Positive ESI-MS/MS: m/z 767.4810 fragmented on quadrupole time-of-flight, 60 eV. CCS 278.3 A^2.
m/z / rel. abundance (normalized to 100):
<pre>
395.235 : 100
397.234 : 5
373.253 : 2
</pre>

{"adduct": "[2M+Na]+", "formula": "C19H36N2O3S"}
